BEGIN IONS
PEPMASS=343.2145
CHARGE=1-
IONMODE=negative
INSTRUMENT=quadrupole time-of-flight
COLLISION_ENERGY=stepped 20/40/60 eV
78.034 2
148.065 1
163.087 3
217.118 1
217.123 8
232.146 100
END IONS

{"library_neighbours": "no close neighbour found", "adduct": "[M-H]-", "formula": "C19H28N4O2", "smiles": "CC(NC(=O)C1CCCN(C(=O)NC2CCCC2)C1)c1ccncc1"}
